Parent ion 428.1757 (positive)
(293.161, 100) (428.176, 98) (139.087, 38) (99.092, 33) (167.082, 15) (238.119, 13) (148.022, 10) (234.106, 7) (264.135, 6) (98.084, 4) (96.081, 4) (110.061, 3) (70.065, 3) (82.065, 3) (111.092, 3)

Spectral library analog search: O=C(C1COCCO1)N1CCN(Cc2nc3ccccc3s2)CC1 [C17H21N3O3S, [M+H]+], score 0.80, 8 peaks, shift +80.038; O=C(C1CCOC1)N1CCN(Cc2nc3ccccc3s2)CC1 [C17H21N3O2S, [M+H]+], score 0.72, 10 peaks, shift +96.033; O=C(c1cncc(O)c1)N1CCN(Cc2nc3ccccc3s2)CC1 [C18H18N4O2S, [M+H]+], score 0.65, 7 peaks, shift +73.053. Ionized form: [M+H]+. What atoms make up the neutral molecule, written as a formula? C21H25N5O3S. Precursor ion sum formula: C21H26N5O3S+. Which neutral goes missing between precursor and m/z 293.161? C7H5NS. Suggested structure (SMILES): O=C(CN1C(=O)NC2(CCCC2)C1=O)N1CCN(Cc2nc3ccccc3s2)CC1. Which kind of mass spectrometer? Bruker timsTOF Pro 2. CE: stepped 20/40/60 eV. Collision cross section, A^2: 201.3.
